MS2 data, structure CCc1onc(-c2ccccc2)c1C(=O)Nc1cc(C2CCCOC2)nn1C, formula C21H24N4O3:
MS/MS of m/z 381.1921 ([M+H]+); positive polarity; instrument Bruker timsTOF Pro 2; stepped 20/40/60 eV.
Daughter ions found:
77.0391;5
116.0499;6
136.0509;10
144.0448;60
174.0919;3
182.1291;3
190.0977;8
200.0710;3
208.1083;11
309.1348;3
363.1823;3
381.1936;100
